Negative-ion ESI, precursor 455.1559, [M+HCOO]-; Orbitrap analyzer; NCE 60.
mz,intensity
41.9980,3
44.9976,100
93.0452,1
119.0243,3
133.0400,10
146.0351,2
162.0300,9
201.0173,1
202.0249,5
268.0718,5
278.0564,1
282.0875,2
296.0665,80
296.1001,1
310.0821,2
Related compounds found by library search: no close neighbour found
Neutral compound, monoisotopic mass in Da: 410.1590
Possible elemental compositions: C12H28ClFN4O8 (-0.7 ppm), C12H27ClF3N6O2P (+0.8 ppm), C14H27N4O8P (+2.6 ppm), C21H22N4O5 (-3.2 ppm), C14H22N10O3S (-4.9 ppm); 79 CHNOPSFCl formulas within 5 ppm
Q: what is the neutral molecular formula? C21H22N4O5
Give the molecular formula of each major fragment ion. 296.0665 C15H10N3O4-, 268.0718 C14H10N3O3-, 202.0249 C9H4N3O3-, 162.0300 C7H4N3O2-, 44.9976 CHO2-
Canonical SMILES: CC(C)(C)NC(=O)Cn1c(=O)n(Cc2ccc3c(c2)OCO3)c(=O)c2ncccc21
